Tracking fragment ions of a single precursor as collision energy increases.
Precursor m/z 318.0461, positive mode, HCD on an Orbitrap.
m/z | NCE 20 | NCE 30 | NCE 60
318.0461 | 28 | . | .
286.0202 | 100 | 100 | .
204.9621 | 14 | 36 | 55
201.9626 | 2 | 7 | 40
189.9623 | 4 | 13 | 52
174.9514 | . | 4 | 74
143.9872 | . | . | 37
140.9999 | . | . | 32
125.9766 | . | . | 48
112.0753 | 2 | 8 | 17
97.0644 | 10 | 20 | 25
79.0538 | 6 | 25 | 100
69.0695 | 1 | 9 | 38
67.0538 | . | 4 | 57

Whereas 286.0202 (C11H12NO4S2+) is the most intense fragment under gentle conditions, 79.0538 (C6H7+) prevails under harsh ones.
Ionization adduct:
[M+H]+
What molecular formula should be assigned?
C12H15NO5S2
SMILES:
COC(=O)c1sccc1S(=O)(=O)N1C2CCC1COC2
